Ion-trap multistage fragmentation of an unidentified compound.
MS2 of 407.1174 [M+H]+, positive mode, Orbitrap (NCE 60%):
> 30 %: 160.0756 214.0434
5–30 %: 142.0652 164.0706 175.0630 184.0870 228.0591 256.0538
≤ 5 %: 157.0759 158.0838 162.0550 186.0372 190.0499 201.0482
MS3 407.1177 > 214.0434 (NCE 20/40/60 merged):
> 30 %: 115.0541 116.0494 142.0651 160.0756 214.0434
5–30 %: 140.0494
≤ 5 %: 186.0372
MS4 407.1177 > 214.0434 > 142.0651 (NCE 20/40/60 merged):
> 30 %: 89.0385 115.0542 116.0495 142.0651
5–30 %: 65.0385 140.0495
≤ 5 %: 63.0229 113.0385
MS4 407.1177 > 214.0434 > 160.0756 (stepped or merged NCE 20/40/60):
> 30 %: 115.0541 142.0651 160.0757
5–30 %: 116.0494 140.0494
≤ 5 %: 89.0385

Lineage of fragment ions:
C21H19N4O3S+ -(C10H11NO3)-> C11H8N3S+ -(CN2S)-> C10H8N+
Formula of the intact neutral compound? C21H18N4O3S
Enter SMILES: Cc1cc2nnc(SCC(=O)Nc3ccc4c(c3)OCCO4)n2c2ccccc12
